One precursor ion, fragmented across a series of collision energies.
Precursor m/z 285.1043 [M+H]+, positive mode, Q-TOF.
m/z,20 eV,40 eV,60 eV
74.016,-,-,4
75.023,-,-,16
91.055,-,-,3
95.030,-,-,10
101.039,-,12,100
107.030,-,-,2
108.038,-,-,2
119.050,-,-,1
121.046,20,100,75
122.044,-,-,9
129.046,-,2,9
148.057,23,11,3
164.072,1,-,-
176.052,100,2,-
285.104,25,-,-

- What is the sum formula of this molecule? C16H13FN2O2
- Assigned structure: Cc1cccn(Cc2coc(-c3ccc(F)cc3)n2)c1=O
